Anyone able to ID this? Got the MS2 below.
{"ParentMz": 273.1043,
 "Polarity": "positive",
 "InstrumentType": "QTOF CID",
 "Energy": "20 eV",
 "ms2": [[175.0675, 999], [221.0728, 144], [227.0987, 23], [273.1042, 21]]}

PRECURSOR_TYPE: [M+H]+
So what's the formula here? C15H13FN2O2
Structure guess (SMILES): c1cc(F)ccc1-n1ccc(CC(=O)OC(C)C#C)n1
